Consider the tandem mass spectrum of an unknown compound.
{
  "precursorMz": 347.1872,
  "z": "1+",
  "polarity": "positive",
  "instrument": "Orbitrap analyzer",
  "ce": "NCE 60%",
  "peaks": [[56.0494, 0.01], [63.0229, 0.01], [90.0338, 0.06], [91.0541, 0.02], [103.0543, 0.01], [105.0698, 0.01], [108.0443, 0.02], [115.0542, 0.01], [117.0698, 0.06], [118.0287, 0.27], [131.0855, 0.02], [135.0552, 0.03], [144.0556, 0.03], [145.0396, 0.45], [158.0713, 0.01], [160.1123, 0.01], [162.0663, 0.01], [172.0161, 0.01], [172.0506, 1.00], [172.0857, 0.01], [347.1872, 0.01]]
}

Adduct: [M+H]+
Formula: C21H22N4O
Smiles: c1ccccc1C1(C)CCN(C(=O)c2ccc(-n3cncn3)cc2)CC1
